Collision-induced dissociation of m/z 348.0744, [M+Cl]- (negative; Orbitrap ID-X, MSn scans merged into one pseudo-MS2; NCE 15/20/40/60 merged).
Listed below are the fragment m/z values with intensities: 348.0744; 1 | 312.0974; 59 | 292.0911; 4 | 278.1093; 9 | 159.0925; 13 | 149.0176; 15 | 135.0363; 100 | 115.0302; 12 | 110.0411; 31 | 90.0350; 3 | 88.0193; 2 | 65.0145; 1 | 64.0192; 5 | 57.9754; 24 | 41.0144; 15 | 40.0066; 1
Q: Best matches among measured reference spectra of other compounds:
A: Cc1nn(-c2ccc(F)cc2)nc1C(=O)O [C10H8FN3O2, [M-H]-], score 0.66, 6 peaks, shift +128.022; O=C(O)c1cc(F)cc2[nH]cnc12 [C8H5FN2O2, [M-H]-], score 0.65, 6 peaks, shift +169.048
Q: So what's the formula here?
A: C17H16FN3S
Q: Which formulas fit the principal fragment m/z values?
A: 312.0974 C17H15FN3S-; 110.0411 C6H5FN-; 57.9754 CNS-
Q: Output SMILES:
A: Fc1ccccc1NC(=S)NCCc1c[nH]c2ccccc12
